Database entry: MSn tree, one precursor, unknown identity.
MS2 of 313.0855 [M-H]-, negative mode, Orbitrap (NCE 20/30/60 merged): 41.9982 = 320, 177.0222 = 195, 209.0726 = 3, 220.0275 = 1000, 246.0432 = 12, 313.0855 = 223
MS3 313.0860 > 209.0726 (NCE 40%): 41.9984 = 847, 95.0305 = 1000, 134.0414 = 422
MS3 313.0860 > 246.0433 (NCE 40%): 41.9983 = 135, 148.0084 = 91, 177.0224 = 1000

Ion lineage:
C16H14ClN4O- -(C4H5N)-> C12H9ClN3O-
Question: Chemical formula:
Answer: C16H15ClN4O
Question: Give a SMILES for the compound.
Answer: CC(NC(=O)c1cn[nH]c1-c1cccc(Cl)c1)c1ccc[nH]1
